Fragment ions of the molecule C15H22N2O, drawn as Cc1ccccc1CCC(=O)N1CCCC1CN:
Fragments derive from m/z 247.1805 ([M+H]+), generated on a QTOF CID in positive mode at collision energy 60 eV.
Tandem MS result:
105.070,100 = C8H9+
77.039,46 = C6H5+
103.055,31 = C8H7+
79.055,28 = C6H7+
84.081,16 = C5H10N+
91.055,10 = C7H7+
119.086,6 = C9H11+
117.071,6 = C9H9+
82.065,3 = C5H8N+
115.055,3 = C9H7+
CCS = 155.7
